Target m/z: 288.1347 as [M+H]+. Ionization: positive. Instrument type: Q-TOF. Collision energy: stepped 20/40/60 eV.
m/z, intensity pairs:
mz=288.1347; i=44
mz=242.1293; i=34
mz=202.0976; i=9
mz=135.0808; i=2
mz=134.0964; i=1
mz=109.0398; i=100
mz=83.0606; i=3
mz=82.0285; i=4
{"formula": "C15H17N3O3", "smiles": "Cn1cc(C(=O)Nc2ccc(C(C)(C)C(=O)O)cc2)cn1", "name": "2-methyl-2-[4-(1-methyl-1H-pyrazole-4-amido)phenyl]propanoic acid"}
